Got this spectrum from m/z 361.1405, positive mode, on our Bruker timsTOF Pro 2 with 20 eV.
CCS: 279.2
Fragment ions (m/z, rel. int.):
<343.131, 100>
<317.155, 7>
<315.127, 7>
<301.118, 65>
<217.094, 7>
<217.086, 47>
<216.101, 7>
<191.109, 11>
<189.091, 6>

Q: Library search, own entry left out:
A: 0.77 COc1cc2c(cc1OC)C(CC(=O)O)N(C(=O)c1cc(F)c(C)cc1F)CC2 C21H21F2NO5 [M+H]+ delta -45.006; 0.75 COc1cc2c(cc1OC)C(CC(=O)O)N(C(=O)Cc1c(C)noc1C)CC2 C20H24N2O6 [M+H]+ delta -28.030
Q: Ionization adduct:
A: [M+H]+
Q: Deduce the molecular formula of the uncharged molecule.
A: C18H20N2O6
Q: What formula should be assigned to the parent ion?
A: C18H21N2O6+
Q: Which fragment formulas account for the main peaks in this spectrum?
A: 343.131 C18H19N2O5+, 317.155 C17H21N2O4+, 191.109 C12H15O2+
Q: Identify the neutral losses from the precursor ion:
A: H2O (water) to 343.131, CO2 (carbon dioxide) to 317.155
Q: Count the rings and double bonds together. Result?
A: 10
Q: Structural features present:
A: carboxylic acid; amide; methoxy; benzene ring
Q: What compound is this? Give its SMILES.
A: COc1cc2c(cc1OC)C(CC(=O)O)N(C(=O)c1cc(C)no1)CC2
